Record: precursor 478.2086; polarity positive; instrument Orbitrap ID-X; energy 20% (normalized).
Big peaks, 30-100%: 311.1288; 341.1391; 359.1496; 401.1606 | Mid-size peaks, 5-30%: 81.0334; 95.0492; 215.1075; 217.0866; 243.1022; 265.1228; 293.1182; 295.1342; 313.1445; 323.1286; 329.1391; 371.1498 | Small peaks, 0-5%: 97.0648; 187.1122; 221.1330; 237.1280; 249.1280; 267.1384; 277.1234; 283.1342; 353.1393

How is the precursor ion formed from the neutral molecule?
[M+NH4]+
Which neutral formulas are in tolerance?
C16H34FN4O4PS2 (+1.0 ppm), C24H28O9 (+3.1 ppm), C18H32ClF6O2P (+3.3 ppm); 125 CHNOPSFCl formulas within 5 ppm
Write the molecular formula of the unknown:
C24H28O9
For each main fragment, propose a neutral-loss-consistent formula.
401.1606 C22H25O7+, 341.1391 C20H21O5+, 311.1288 C19H19O4+
What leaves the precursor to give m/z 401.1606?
C2H7NO2
How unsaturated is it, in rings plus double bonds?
11
Biosynthetic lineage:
Terpenoids > Diterpenoids
Compound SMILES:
CC(=O)OCC12C(=O)CC(C)C3(CC(c4ccoc4)OC3=O)C1CCC(OC(C)=O)C21CO1
Proper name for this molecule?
Teucryeminone
Reported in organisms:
Teucrium yemense, Teucrium brevifolium
